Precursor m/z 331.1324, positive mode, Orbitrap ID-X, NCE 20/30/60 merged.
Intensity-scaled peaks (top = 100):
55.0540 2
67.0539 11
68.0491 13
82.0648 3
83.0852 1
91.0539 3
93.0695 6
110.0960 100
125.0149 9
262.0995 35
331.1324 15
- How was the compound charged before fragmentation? [M+H]+
- Neutral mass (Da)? 330.1247
- What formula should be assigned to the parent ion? C17H20ClN4O+
- Which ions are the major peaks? 262.0995 C15H17ClNO+, 110.0960 C7H12N+, 68.0491 C4H6N+
- m/z 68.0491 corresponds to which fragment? C4H6N+
- Assign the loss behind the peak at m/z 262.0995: C2H3N3
- Informative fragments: 125.0149 = chlorobenzyl, 91.0539 = benzyl/tropylium
- Give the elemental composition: C17H19ClN4O
- From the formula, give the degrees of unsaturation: 10
- Detected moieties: amide, benzene ring, piperidine, pyrrolidine, aryl chloride
- Write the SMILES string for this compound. c1cnnn1C1CC2CCC(C1)N2C(=O)Cc1ccc(Cl)cc1
